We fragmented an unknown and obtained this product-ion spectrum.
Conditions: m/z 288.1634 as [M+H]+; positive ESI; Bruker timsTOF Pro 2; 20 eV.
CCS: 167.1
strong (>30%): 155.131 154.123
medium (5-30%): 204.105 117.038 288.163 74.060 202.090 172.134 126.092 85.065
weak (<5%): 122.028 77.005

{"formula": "C14H25NO3S", "smiles": "CC1OCCC1S(=O)C(C)C(=O)NC1CCCCC1", "name": "N-cyclohexyl-2-[(2-methyloxolan-3-yl)sulfinyl]propanamide"}
